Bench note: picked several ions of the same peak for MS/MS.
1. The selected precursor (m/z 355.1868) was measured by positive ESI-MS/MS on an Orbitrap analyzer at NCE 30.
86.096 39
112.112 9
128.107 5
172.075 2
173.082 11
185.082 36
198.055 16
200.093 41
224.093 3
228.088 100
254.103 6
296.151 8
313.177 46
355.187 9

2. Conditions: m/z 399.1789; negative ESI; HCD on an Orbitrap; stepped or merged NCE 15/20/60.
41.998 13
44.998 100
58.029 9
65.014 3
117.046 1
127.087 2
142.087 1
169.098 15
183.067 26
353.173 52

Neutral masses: 354.1795 from 355.1868 as [M+H]+, 354.1807 from 399.1789 as [M+HCOO]-.
What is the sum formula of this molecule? C18H22N6O2
Major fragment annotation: from the [M+H]+ precursor, 313.177 C16H21N6O+, 228.088 C11H10N5O+, 200.093 C10H10N5+, 112.112 C7H14N+, 86.096 C5H12N+
Elucidated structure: CC(=O)NC(CC(C)C)c1nc(Cc2nncn2-c2ccccc2)no1
